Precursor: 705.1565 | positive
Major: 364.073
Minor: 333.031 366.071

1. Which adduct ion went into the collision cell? [2M+Na]+
2. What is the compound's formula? C17H15N3O3S
3. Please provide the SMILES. c1c(C)ccc(NC(=O)c2csc(-c3ccoc3)n2)c1C(=O)NC
4. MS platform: Bruker timsTOF Pro 2
5. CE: 40 eV
6. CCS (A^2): 266.4
